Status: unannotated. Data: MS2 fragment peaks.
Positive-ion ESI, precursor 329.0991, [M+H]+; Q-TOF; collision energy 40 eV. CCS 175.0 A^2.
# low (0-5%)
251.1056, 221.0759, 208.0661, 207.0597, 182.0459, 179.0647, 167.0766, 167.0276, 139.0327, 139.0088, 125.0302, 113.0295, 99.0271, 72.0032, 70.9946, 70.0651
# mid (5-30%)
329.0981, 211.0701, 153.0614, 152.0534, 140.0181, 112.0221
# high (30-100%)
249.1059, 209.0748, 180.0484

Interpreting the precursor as [M+H]+ gives M = 329.0991 - 1.0073, i.e. 328.0918 Da.
Got 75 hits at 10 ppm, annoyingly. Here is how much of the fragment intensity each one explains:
C12H14F2N6OS +0.1 ppm, 99%
C14H20N2O3S2 +0.9 ppm, 98%
C10H16F3N4O3P +1.9 ppm, 98%
C9H15F3N6O2S -3.4 ppm, 99%
C9H12F4N6O3 +3.4 ppm, 97%
Tied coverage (C14H20N2O3S2 / C12H14F2N6OS). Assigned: C14H20N2O3S2 | +0.9 ppm | RDBE 6
Major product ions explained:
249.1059 C13H17N2OS+, loss of CH4O2S
209.0748 C10H13N2OS+, loss of C4H8O2S
180.0484 C9H10NOS+, loss of C5H11NO2S
153.0614 C8H11NS+, loss of C6H10NO3S
112.0221 C5H6NS+, loss of C9H15NO3S
Fragments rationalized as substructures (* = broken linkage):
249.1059 *C1CCN(C(=O)c2sc(CC3CC3)nc2C)C1
180.0484 *C(=O)c1sc(CC2CC2)nc1C
153.0614 *c1sc(CC2CC2)nc1C
112.0221 *Cc1nc(C)c(*)s1
It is 2-(cyclopropylmethyl)-5-(3-methanesulfonylpyrrolidine-1-carbonyl)-4-methyl-1,3-thiazole, C14H20N2O3S2; SMILES string Cc1nc(CC2CC2)sc1C(=O)N1CCC(S(C)(=O)=O)C1.
